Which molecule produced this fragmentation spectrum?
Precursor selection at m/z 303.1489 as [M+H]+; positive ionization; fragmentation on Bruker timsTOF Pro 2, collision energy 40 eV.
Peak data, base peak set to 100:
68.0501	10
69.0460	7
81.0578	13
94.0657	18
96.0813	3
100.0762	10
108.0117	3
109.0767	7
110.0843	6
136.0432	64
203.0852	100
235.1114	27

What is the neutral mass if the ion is [M+H]+? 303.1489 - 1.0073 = 302.1416 Da.
Taking C12H22N4O3S from the 31 candidates at 10 ppm (+1.2 ppm error, RDBE 4).
Candidate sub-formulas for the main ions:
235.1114 C9H19N2O3S+, loss of C3H4N2
203.0852 C8H15N2O2S+, loss of C4H8N2O
136.0432 C4H10NO2S+, loss of C8H13N3O
100.0762 C5H10NO+, loss of C7H13N3O2S
94.0657 C6H8N+, loss of C6H15N3O3S
81.0578 C5H7N+, loss of C7H16N3O3S
68.0501 C4H6N+, loss of C8H17N3O3S
This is N-{2-[(4R)-2-(1H-imidazol-2-yl)-4-methoxypyrrolidin-1-yl]ethyl}ethane-1-sulfonamide (C12H22N4O3S): CCS(=O)(=O)NCCN1CC(OC)CC1c1ncc[nH]1
